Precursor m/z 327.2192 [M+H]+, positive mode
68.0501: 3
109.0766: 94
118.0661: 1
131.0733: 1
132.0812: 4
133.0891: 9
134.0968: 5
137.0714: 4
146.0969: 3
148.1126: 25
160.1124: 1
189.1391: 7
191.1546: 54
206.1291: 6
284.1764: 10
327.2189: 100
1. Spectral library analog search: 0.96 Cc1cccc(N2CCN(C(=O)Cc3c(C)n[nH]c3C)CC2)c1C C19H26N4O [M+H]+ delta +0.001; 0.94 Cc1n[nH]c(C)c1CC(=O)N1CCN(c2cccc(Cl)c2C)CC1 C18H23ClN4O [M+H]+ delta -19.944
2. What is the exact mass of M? 326.2107
3. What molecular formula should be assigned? C19H26N4O
4. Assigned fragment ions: 191.1546 C12H19N2+; 148.1126 C10H14N+; 109.0766 C6H9N2+
5. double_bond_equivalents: 9
6. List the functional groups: amide, aniline nitrogen, benzene ring, piperazine, pyrazole
7. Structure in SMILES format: Cc1ccc(C)c(N2CCN(C(=O)Cc3c(C)n[nH]c3C)CC2)c1
8. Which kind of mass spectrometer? Bruker timsTOF Pro 2
9. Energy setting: stepped 20/40/60 eV
10. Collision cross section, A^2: 197.1
